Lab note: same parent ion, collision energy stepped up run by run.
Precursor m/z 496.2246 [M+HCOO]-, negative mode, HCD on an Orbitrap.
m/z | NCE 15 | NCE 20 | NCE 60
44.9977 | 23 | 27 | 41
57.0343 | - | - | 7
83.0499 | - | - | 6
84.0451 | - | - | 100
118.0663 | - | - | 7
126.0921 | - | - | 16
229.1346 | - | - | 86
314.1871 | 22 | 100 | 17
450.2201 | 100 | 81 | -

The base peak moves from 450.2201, C26H29FN3O3-, at the lowest energy to 84.0451, C4H6NO-, at the highest.
FRAGMENTS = 450.2201 C26H29FN3O3-; 314.1871 C18H24N3O2-; 229.1346 C14H17N2O-; 126.0921 C7H12NO-; 84.0451 C4H6NO-
FORMULA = C26H30FN3O3
SMILES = O=C(NC(CN1CCCC1=O)c1ccccc1)C1CCCN(C(=O)Cc2ccc(F)cc2)C1
